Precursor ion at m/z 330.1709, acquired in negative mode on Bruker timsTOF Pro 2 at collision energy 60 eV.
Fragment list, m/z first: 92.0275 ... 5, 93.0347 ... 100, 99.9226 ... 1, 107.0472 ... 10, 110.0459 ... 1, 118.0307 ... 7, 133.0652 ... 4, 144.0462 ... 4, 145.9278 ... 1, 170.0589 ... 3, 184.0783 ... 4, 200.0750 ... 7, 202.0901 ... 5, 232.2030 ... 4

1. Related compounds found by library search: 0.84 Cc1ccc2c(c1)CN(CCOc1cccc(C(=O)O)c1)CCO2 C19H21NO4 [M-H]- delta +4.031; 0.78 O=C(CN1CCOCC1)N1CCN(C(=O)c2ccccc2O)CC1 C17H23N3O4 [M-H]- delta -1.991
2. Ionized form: [M-H]-
3. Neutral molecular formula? C19H25NO4
4. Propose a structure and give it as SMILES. C(CC(=O)O)C1CCCN(C(=O)c2ccccc2OCC2CC2)C1
